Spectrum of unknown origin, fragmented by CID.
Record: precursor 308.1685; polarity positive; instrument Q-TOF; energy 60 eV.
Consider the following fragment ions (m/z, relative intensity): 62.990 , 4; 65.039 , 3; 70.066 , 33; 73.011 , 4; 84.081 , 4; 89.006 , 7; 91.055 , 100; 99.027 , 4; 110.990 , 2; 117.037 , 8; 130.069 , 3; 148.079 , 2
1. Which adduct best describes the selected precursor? [M+H]+
2. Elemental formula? C17H25NO2S
3. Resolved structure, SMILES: CCC(CC(=O)N(C)C1CCS(=O)CC1)c1ccccc1
4. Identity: N-methyl-N-(1-oxo-1lambda4-thian-4-yl)-3-phenylpentanamide
